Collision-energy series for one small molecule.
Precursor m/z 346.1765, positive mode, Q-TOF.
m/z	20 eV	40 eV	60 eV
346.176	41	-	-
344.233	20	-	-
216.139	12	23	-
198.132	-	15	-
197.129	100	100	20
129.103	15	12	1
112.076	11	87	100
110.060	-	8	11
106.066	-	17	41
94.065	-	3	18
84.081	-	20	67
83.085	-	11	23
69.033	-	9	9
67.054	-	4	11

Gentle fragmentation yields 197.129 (C10H17N2O2+) as the main ion, while stronger fragmentation makes 112.076 (C6H10NO+) the main ion.
1. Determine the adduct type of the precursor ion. [M+H]+
2. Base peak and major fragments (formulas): 216.139 C14H18NO+, 197.129 C10H17N2O2+, 129.103 C6H13N2O+, 112.076 C6H10NO+, 110.060 C6H8NO+, 106.066 C7H8N+, 94.065 C6H8N+, 84.081 C5H10N+
3. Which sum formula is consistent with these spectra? C18H23N3O4
4. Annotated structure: COc1cc(C#N)ccc1OCCCC(=O)N1CCC(C(N)=O)CC1
